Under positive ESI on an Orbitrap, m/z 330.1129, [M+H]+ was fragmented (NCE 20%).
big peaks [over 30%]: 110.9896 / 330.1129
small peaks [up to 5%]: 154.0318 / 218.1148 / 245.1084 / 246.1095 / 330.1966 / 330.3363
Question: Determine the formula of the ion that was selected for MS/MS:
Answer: C14H16N7OS+
Question: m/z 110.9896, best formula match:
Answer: C5H3OS+
Question: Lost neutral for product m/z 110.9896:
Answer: C9H13N7
Question: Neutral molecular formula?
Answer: C14H15N7OS
Question: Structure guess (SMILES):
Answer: Cn1nnc2c(N3CCN(C(=O)c4cccs4)CC3)ncnc21
